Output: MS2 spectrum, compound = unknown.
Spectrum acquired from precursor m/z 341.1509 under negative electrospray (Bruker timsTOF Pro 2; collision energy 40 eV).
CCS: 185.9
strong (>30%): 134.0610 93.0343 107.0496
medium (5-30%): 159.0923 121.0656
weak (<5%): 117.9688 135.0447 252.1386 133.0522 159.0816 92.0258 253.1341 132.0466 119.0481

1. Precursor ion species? [M+HCOO]-
2. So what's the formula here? C18H20N2O2
3. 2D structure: CCc1ccccc1CNC(=O)NC1COc2ccccc21
